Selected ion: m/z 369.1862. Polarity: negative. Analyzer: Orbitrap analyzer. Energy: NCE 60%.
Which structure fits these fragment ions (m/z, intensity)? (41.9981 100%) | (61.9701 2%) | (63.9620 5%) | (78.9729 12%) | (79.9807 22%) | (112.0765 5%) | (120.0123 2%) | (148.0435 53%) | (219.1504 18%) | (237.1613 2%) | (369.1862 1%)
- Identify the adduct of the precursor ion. [M-H]-
- Which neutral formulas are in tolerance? C11H30N8O2S2 (+0.4 ppm), C16H24F2N6O2 (+1.6 ppm), C18H30N2O4S (+2.3 ppm), C16H32FO6P (+3.8 ppm); 29 CHNOPSFCl formulas within 5 ppm
- Formula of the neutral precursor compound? C18H30N2O4S
- Structure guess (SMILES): O=C(NC1CCC(C(=O)NS(=O)(=O)CC2CCC2)CC1)C1CCCC1
